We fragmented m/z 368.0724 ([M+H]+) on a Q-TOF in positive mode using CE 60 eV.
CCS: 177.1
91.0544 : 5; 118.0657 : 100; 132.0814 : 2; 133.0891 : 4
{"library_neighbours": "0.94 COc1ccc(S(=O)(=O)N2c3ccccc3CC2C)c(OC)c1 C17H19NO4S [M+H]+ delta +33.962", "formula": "C17H18ClNO4S", "fragments": "133.0891 C9H11N+; 118.0657 C8H8N+; 91.0544 C7H7+", "smiles": "COc1cc(S(=O)(=O)N2c3ccccc3CC2C)c(OC)cc1Cl"}
